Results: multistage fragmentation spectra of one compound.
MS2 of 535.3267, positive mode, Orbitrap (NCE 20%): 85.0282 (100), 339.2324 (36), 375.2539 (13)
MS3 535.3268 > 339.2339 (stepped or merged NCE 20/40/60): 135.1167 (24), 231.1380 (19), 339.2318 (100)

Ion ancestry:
C30H47O8+ -(C7H16O6)-> C23H31O2+
Adduct: [M+H]+
Formula: C30H46O8
Class: Steroids and steroid derivatives / Steroid lactones
Np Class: Terpenoids; Steroids; Cardenolides
Name: Neriifolin
Smiles: COC1C(O)C(C)OC(OC2CCC3(C)C(CCC4C3CCC3(C)C(C5=CC(=O)OC5)CCC43O)C2)C1O
